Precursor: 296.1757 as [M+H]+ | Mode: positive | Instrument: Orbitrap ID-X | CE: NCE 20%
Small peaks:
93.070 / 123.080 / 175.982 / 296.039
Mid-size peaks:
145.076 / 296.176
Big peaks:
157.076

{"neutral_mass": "295.1685", "formula": "C18H21N3O", "smiles": "O=C(NCc1ccc(-c2cnc[nH]2)cc1)C1CC12CCCC2"}
